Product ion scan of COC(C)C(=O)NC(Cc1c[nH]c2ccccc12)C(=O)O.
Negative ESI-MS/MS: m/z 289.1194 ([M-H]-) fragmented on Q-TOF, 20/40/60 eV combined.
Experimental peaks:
84.045 / 7 (C4H6NO-)
102.055 / 4 (C4H8NO2-)
110.024 / 8 (C5H4NO2-)
116.050 / 16 (C8H6N-)
130.067 / 3 (C9H8N-)
142.050 / 2 (C6H8NO3-)
142.066 / 4 (C10H8N-)
160.061 / 81 (C6H10NO4-)
203.082 / 3 (C11H11N2O2-)
213.103 / 3 (C13H13N2O-)
245.129 / 7 (C14H17N2O2-)
289.120 / 100 (C15H17N2O4-)
